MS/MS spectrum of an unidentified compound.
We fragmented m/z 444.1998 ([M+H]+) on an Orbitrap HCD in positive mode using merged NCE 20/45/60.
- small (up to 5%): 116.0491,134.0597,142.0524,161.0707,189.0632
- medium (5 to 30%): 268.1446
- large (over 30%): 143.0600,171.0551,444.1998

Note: [M+H]+ assumed; M = 444.1998 - 1.0073 = 443.1925 Da.
My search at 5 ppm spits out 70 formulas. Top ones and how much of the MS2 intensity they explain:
C19H31FN5O2PS +1.2 ppm, 99%
C23H24F3N5O -1.7 ppm, 100%
C20H25N7O5 +1.8 ppm, 100%
C18H27F2N7O2S +2.3 ppm, 100%
Both C23H24F3N5O and C20H25N7O5 annotate the same product ions, yet the formula is C23H24F3N5O (-1.7 ppm, RDBE 13).
Can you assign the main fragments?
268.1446 C16H18N3O+, loss of C7H7F3N2
171.0551 C10H7N2O+, loss of C13H18F3N3
143.0600 C9H7N2+, loss of C14H18F3N3O
116.0491 C8H6N+, loss of C15H19F3N4O
Annotation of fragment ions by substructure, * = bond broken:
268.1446 *CC1CCN(C(=O)c2cccc(-n3cccn3)c2)CC1
171.0551 *C(=O)c1cccc(-n2cccn2)c1
143.0600 *c1cccc(-n2cccn2)c1
Candidate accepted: CN(CC1CCN(C(=O)c2cccc(-n3cccn3)c2)CC1)c1cc(C(F)(F)F)ccn1, C23H24F3N5O.
